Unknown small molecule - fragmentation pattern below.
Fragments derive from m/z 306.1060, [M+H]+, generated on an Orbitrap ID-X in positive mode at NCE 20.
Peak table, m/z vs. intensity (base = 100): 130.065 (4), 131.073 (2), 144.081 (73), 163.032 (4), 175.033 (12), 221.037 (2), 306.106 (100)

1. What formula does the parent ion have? C18H16N3S+
2. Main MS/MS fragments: 175.033 C9H7N2S+; 163.032 C8H7N2S+; 144.081 C10H10N+; 130.065 C9H8N+
3. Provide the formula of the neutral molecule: C18H15N3S
4. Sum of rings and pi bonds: 13
5. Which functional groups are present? benzene ring, indole
6. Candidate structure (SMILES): Cc1cc2ccccc2n1Cc1nnc(-c2ccccc2)s1
7. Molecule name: 2-methyl-1-[(5-phenyl-1,3,4-thiadiazol-2-yl)methyl]-1H-indole
